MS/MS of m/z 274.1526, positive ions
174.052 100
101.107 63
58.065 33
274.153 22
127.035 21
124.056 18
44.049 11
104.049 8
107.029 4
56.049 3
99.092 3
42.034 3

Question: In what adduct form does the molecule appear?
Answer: [M+H]+
Question: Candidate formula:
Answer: C13H18F3N3
Question: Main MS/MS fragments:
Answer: 174.052 C8H7F3N+, 127.035 C7H5F2+, 124.056 C7H7FN+, 104.049 C7H6N+, 101.107 C5H13N2+, 58.065 C3H8N+, 56.049 C3H6N+, 44.049 C2H6N+
Question: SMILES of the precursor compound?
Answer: c1cc(CN2CCN(C)CC2)c(C(F)(F)F)cc1N
Question: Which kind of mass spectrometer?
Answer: Orbitrap ID-X, MSn scans merged into one pseudo-MS2
Question: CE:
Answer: NCE 15/20/40/60 merged
